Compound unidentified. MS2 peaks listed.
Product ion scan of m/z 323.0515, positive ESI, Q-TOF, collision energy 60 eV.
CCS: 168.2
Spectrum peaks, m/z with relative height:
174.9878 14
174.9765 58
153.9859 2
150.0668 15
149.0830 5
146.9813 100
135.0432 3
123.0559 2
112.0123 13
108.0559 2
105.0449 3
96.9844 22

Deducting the [M+H]+ adduct from the precursor gives 323.0515 - 1.0073 = 322.0442 Da.
Taking C14H9ClF2N4O from the 98 candidates at 10 ppm (+2.9 ppm error, RDBE 11).
MS2 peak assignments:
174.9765 C7H2ClF2O+, loss of C7H8N4
146.9813 C6H2ClF2+, loss of C8H8N4O
112.0123 C6H2F2+, loss of C8H8ClN4O
The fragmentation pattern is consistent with Cn1[nH]cc2c(=NC(=O)c3cc(F)c(Cl)cc3F)ccnc1-2, formula C14H9ClF2N4O.
